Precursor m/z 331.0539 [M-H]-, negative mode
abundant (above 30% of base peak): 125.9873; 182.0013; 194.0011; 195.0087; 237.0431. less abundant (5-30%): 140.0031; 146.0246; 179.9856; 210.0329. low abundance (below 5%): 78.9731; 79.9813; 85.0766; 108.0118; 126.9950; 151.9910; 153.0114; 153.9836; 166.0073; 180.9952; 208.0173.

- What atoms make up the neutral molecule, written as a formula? C13H17ClN2O4S
- Assigned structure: CCS(=O)(=O)N1CCN(C(=O)c2ccc(O)c(Cl)c2)CC1
- Which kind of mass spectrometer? Bruker timsTOF Pro 2
- Energy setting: 60 eV
- Collision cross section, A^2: 179.0
